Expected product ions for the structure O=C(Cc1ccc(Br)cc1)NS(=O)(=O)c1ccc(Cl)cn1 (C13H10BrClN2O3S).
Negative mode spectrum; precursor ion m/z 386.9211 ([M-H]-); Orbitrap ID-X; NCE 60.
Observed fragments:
41.9981, 6 [CNO-]
78.9183, 10 [Br-]
127.0063, 5
127.9903, 100
